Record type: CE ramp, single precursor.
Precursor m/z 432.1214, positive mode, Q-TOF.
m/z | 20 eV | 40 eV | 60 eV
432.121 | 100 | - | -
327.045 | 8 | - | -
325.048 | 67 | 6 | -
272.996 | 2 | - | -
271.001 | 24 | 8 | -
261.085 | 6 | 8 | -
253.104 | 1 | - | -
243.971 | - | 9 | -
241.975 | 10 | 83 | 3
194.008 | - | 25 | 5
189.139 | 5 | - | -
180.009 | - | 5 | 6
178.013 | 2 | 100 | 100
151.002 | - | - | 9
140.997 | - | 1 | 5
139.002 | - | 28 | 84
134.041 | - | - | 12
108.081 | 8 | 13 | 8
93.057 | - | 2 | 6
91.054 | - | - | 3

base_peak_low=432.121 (C21H23FN3O2S2+); base_peak_high=178.013 (C9H5FNS+)
- Give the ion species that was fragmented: [M+H]+
- Determine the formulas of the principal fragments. 325.048 C14H14FN2O2S2+, 241.975 C9H5FNO2S2+, 178.013 C9H5FNS+, 108.081 C7H10N+
- Which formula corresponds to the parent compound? C21H22FN3O2S2
- Putative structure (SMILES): C1CC(Nc2ccccc2C)CCN1S(=O)(=O)c1csc(-c2ccc(F)cc2)n1
